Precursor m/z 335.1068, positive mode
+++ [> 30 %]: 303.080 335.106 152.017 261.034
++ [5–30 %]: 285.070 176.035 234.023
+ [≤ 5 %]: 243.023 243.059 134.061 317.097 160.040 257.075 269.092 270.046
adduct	[M+H]+
formula	C16H18N2O4S
neutral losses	CH4O (methanol) to 303.080
smiles	COCc1cc(NC(=O)c2scnc2C(C)C)cc(C(=O)O)c1
instrument	Bruker timsTOF Pro 2
collision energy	20 eV
ccs	179.3
